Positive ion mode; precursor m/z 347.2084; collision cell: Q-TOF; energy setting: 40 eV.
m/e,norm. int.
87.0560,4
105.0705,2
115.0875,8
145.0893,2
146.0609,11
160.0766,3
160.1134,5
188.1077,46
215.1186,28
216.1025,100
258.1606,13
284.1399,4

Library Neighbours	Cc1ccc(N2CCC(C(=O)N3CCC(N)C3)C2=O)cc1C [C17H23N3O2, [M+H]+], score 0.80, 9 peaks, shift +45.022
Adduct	[M+H]+
Neutral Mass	346.2005
Formula	C18H26N4O3
Precursor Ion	C18H27N4O3+
Fragments	216.1025 C13H14NO2+; 215.1186 C13H15N2O+; 188.1077 C12H14NO+
Smiles	Cc1cc(C)cc(N2CCC(C(=O)NCCNC(=O)N(C)C)C2=O)c1
